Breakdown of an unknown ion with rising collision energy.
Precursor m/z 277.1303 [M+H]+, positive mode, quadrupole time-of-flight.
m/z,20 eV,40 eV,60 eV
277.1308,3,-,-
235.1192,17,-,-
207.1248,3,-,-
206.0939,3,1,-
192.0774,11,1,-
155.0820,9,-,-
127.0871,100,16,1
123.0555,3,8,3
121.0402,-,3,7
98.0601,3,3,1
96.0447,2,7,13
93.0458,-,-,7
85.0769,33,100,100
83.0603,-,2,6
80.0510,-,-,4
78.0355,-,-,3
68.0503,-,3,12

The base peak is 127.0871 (C6H11N2O+) when the collision energy is low and 85.0769 (C4H9N2+) when it is high.
Question: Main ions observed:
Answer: 235.1192 C11H15N4O2+, 192.0774 C9H10N3O2+, 127.0871 C6H11N2O+, 96.0447 C5H6NO+, 85.0769 C4H9N2+, 68.0503 C4H6N+
Question: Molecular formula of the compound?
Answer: C13H16N4O3
Question: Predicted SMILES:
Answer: CC(=O)N1CCC(N)(c2nc(-c3ccc(C)o3)no2)C1
